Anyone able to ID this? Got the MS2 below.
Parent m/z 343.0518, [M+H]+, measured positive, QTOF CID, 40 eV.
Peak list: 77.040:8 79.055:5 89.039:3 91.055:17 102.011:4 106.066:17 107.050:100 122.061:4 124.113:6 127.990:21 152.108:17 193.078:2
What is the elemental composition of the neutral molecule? C14H15ClN2O4S
Structure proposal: O=C(NCc1ccc(S(=O)(=O)CCO)cc1)c1cc(Cl)c[nH]1
